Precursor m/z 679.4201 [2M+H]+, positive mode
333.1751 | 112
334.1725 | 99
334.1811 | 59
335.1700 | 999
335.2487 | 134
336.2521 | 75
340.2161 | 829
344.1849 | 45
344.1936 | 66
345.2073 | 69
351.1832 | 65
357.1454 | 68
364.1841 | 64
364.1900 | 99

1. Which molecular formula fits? C19H25N5O
2. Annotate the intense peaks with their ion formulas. 340.2161 C19H26N5O+
3. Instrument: Bruker timsTOF Pro 2
4. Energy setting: 20 eV
5. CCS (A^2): 244.8
